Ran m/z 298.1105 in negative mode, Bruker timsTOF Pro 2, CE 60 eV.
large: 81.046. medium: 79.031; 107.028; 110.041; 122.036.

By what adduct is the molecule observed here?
[M-H]-
What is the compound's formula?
C15H14FN5O
So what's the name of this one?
N-[1-(3-fluorophenyl)-5-methyl-1H-pyrazol-3-yl]-2-(1H-pyrazol-5-yl)acetamide
Structure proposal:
Cc1cc(NC(=O)Cc2ccn[nH]2)nn1-c1cccc(F)c1
